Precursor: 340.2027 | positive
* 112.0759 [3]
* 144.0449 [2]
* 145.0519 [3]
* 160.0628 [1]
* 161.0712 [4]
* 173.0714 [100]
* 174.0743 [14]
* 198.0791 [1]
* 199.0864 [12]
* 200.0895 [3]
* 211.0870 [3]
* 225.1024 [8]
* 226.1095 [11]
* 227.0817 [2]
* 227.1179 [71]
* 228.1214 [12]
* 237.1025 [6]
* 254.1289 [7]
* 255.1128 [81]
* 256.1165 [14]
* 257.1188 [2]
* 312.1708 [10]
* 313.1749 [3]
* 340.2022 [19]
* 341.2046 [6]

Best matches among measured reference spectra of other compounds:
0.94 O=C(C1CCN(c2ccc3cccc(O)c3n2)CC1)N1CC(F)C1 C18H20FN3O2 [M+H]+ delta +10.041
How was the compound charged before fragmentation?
[M+H]+
Neutral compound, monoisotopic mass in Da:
339.1947
Elemental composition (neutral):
C20H25N3O2
Product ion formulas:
255.1128 C15H15N2O2+, 227.1179 C14H15N2O+, 226.1095 C14H14N2O+, 199.0864 C12H11N2O+, 173.0714 C10H9N2O+
SMILES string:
O=C(NCC1CCC1)C1CCN(c2ccc3cccc(O)c3n2)CC1
Which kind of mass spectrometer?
Bruker timsTOF Pro 2
Energy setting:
40 eV
Collision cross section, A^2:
188.0
